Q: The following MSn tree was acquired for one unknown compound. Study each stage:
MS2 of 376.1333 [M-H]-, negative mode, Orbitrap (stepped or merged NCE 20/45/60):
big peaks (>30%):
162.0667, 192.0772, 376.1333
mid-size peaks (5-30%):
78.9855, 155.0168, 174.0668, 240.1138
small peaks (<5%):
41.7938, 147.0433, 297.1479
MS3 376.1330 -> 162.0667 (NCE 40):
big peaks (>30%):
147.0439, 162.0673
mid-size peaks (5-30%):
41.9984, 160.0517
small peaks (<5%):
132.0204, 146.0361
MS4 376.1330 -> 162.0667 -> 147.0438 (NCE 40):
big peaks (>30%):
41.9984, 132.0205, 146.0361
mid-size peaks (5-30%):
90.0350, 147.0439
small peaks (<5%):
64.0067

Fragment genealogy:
C18H22N3O4S- -(C10H14O3S)-> C8H8N3O- -(CH3)-> C7H5N3O-
Formula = C18H23N3O4S
Smiles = CCc1ccc(S(C)(=O)=O)cc1C(=O)Nc1cc(C2CCOCC2)[nH]n1
